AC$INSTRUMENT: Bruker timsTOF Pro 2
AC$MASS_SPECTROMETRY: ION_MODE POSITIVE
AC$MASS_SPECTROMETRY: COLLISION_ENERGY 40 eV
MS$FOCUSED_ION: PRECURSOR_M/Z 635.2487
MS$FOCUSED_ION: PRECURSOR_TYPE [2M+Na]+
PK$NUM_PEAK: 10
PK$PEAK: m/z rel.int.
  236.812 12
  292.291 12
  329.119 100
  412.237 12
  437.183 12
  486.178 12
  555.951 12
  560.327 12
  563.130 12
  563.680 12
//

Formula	C15H16F2N4O
